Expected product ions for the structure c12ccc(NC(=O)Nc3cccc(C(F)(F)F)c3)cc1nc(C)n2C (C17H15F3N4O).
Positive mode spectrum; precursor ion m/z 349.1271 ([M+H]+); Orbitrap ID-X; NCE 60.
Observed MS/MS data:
'188.082','100' '173.058','7' '162.102','6' '147.055','3' '147.079','2'
